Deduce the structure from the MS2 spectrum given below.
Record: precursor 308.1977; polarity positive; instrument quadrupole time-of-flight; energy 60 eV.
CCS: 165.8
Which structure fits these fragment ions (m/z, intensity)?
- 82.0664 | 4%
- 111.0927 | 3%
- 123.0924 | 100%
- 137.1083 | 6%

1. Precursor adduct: [M+H]+
2. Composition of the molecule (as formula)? C16H25N3O3
3. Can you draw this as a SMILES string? Cc1nn(C)c(C)c1CCC(=O)N(CC(C)C(=O)O)C1CC1
